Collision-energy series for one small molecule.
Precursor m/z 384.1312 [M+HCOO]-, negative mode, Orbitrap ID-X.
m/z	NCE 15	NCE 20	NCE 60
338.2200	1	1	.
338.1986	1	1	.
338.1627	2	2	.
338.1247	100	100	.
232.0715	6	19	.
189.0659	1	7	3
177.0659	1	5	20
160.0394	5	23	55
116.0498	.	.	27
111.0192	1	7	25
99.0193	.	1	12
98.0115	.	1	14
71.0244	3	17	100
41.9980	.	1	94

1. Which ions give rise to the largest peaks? 338.1247 C17H16N5O3-; 41.9980 CNO-
2. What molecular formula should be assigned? C17H17N5O3
3. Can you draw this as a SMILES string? Cn1cccc1-c1noc(CNC(=O)CNC(=O)c2ccccc2)n1
